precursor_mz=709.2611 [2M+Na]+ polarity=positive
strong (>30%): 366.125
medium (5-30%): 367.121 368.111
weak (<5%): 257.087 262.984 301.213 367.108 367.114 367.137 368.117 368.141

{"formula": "C18H21N3O2S", "instrument": "Bruker timsTOF Pro 2", "collision_energy": "60 eV", "ccs": "264.9"}
